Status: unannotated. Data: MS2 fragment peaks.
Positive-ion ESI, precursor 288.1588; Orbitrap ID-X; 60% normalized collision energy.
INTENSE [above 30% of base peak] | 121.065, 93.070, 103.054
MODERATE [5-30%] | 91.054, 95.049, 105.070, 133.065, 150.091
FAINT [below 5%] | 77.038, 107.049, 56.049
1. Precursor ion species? [M+H]+
2. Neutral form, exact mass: 287.1521
3. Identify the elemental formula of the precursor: C17H22NO3+
4. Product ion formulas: 121.065 C8H9O+; 103.054 C8H7+; 95.049 C6H7O+; 93.070 C7H9+; 91.054 C7H7+
5. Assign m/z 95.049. C6H7O+
6. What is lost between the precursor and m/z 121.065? C9H13NO2
7. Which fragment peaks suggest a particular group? 107.049 = hydroxybenzyl; 91.054 = benzyl/tropylium; 77.038 = phenyl
8. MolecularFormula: C17H21NO3
9. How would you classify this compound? Phenethylamines
10. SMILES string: c1cc(C(O)C(C)NCCc2ccc(O)cc2)ccc1O
11. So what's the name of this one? ritodrine
